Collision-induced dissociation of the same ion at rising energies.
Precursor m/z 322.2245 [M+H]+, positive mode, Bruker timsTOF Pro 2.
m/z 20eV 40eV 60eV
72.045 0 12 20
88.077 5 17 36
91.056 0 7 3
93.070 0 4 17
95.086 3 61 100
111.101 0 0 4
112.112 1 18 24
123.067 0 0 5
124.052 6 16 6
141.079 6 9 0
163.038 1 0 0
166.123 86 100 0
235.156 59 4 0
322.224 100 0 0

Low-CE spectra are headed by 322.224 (C16H28N5O2+); high-CE spectra are headed by 95.086 (C7H11+).
formula: C16H27N5O2
smiles: C(NC(=O)CCn1cncn1)C1(N2CCOCC2)CCCCC1
name: N-{[1-(morpholin-4-yl)cyclohexyl]methyl}-3-(1H-1,2,4-triazol-1-yl)propanamide
